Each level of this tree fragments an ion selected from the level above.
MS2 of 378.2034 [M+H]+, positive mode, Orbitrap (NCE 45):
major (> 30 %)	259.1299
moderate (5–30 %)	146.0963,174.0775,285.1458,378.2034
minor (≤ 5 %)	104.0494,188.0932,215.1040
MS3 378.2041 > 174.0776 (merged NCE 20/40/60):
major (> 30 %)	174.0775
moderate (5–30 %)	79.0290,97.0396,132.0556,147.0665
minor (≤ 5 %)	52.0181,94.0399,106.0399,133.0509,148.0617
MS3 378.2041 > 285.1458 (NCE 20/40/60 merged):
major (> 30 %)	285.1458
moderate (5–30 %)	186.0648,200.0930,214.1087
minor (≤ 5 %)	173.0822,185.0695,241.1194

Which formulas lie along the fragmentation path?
C20H24N7O+ -(C12H16N2O)-> C8H8N5+
C20H24N7O+ -(C6H7N)-> C14H17N6O+
Q: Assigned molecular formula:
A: C20H23N7O
Q: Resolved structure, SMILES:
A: c1ccc(N2CCN(c3nc(N4CCOCC4)c4nccnc4n3)CC2)cc1
Q: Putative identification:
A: 4-[2-(4-phenylpiperazinyl)pteridin-4-yl]morpholine
